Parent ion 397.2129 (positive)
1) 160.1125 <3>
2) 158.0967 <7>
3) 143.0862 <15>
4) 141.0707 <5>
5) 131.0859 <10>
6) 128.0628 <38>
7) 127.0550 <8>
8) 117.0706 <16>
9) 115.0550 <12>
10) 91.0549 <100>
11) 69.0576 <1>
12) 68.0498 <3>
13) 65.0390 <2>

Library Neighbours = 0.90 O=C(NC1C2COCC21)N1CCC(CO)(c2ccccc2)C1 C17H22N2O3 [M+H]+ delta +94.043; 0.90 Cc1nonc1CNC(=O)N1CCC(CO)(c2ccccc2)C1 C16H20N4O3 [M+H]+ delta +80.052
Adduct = [M+H]+
Candidate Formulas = C23H28N2O4 (+1.8 ppm), C23H28F4O (-5.1 ppm), C21H27F3N2O2 (+8.0 ppm); 76 CHNOPSFCl formulas within 10 ppm
Formula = C23H28N2O4
Precursor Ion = C23H29N2O4+
Fragments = 143.0862 C11H11+; 128.0628 C10H8+; 117.0706 C9H9+; 115.0550 C9H7+; 91.0549 C7H7+
Smiles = O=C(O)CCC(Cc1ccccc1)NC(=O)N1CCC(CO)(c2ccccc2)C1
Instrument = Bruker timsTOF Pro 2
Collision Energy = 60 eV
Ccs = 195.8
